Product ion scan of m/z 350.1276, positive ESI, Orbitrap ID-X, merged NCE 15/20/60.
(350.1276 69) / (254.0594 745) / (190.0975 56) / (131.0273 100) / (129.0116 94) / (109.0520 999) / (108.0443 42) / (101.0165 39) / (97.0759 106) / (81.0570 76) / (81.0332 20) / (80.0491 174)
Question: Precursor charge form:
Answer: [M+H]+
Question: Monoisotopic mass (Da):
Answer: 349.1209
Question: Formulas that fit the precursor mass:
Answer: C12H23ClF3N3OS (+0.2 ppm), C15H19N5O3S (-1.5 ppm), C14H27Cl2F2NS (-1.7 ppm); 39 CHNOPSFCl formulas within 5 ppm
Question: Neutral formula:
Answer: C15H19N5O3S
Question: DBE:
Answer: 9
Question: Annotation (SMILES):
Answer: Cc1cc(C)n(C(CNS(=O)(=O)c2cn(C)cn2)c2ccco2)n1
